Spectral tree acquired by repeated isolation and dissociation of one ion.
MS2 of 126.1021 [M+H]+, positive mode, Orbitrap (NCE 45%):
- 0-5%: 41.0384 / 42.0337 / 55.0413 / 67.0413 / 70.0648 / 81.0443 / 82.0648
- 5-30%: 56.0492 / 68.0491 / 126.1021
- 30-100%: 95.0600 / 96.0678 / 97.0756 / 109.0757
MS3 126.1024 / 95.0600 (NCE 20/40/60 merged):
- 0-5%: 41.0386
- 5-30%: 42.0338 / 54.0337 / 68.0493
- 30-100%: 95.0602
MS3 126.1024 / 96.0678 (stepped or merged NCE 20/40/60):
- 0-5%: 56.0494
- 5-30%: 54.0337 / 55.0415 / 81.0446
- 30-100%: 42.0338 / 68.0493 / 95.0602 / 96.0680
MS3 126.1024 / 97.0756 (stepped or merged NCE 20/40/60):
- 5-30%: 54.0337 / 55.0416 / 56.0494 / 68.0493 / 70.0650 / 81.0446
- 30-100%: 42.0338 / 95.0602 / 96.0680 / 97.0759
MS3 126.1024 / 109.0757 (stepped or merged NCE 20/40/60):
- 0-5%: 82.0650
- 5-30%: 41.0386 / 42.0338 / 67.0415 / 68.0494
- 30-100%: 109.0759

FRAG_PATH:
C6H12N3+, minus CH5N gives C5H7N2+
C6H12N3+, minus CH4N gives C5H8N2+
C6H12N3+, minus CH3N gives C5H9N2+
C6H12N3+, minus H3N gives C6H9N2+
{"formula": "C6H11N3", "smiles": "Cn1cncc1CCN", "name": "3-Methylhistamine"}
